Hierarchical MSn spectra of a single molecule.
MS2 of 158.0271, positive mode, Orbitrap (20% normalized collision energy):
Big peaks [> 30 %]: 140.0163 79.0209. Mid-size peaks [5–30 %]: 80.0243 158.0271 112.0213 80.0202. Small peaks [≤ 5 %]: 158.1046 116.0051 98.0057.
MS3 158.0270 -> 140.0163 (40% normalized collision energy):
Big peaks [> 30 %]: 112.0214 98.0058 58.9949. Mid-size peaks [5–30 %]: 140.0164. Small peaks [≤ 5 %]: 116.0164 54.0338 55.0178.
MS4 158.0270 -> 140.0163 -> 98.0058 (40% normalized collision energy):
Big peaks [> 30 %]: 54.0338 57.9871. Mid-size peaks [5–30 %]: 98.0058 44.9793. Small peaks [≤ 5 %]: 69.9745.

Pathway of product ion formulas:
C6H8NO2S+ -(H2O)-> C6H6NOS+ -(C2H2O)-> C4H4NS+
Q: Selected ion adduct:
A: [M+H]+
Q: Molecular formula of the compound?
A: C6H7NO2S
Q: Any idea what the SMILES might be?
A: O=C(O)CCc1nccs1
Q: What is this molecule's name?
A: 3-(2-Thiazolyl)propionic acid
